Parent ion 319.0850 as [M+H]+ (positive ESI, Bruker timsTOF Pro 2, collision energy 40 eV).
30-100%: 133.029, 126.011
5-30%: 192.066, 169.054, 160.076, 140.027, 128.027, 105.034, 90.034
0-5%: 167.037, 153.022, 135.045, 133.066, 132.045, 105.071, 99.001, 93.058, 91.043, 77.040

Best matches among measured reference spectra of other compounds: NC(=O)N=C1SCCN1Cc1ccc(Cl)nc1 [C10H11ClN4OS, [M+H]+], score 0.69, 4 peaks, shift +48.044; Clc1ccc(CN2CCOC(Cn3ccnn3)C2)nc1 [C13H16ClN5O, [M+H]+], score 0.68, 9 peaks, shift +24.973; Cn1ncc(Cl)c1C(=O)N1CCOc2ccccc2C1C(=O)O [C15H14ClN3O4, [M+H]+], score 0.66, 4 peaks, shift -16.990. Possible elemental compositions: C16H15ClN2O3 (+1.9 ppm), C13H22Cl2F2S (-3.2 ppm), C14H20ClO4P (-3.3 ppm), C11H24Cl2N2S2 (+6.1 ppm), C13H19ClN2O3S (-8.7 ppm); 75 CHNOPSFCl formulas within 10 ppm. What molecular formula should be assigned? C16H15ClN2O3. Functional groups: carboxylic acid; tertiary amine; benzene ring; pyridine; aryl chloride. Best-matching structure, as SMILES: O=C(O)c1cccc2c1OCCN(Cc1cncc(Cl)c1)C2.
